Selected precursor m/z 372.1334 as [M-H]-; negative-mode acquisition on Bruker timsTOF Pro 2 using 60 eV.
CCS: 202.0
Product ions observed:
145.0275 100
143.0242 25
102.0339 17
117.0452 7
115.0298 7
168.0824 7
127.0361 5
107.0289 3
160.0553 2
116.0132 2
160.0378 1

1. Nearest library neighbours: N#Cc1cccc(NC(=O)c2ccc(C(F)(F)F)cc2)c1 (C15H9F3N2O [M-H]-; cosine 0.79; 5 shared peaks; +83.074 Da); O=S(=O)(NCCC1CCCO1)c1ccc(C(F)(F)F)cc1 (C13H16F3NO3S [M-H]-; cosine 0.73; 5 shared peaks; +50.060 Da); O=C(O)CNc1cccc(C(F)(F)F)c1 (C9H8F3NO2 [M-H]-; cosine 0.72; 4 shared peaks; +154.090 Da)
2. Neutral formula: C20H18F3N3O
3. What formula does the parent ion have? C20H17F3N3O-
4. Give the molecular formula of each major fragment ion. 145.0275 C7H4F3-, 143.0242 C8H3N2O-, 117.0452 C7H5N2-, 115.0298 C7H3N2-, 102.0339 C7H4N-
5. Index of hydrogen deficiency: 12
6. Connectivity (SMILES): N#Cc1ccc(NC(=O)N2CCCCC2c2cccc(C(F)(F)F)c2)cc1
